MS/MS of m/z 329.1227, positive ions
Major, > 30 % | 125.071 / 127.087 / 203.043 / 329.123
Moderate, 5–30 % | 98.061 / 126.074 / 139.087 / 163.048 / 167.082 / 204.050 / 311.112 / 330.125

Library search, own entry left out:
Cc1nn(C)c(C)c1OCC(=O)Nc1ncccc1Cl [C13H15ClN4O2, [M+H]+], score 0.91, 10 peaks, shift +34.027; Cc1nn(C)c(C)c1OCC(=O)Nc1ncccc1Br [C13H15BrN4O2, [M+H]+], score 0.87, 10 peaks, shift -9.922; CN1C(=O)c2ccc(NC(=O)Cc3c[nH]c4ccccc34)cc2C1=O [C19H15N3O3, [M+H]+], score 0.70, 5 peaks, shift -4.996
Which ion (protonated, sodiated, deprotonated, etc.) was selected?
[M+H]+
Neutral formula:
C14H15F3N4O2
Tentative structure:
Cc1nn(C)c(C)c1OCC(=O)Nc1cc(C(F)(F)F)ccn1
Instrument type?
Bruker timsTOF Pro 2
CE:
20 eV
CCS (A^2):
177.2
